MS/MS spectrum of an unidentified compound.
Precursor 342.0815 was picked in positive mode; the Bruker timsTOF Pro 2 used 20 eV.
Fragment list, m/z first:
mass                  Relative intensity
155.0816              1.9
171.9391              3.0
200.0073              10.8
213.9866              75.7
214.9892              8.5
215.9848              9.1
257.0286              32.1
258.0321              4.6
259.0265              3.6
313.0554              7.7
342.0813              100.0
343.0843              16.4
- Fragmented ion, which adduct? [M+H]+
- Neutral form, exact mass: 341.0739
- Give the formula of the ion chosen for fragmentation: C14H21BrN3O2+
- Which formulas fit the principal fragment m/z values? 313.0554 C13H18BrN2O2+; 257.0286 C10H14BrN2O+; 213.9866 C8H9BrNO+; 171.9391 C5H3BrNO+
- Calculated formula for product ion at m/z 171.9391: C5H3BrNO+
- Neutral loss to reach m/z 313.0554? CH3N
- Neutral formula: C14H20BrN3O2
- Determine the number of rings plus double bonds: 6
- Which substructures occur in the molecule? amide; secondary amine; morpholine; aryl bromide
- Proposed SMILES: c1(C(=O)N2CCOC3(CNC3)C2)cc(Br)cn1C(C)C
